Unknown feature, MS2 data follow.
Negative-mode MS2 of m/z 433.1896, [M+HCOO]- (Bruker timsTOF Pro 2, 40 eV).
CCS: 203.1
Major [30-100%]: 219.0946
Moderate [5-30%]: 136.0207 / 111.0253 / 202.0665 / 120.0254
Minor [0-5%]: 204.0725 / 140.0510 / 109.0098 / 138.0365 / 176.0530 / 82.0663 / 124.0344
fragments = 219.0946 C12H12FN2O-, 140.0510 C10H6N-, 138.0365 C7H5FNO-, 136.0207 C7H3FNO-, 120.0254 C7H3FN-
formula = C20H25FN4O3
rdbe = 10
smiles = C1CN(C(=O)NCC2CCN(C)C(=O)C2)CCC1c1noc2cc(F)ccc12
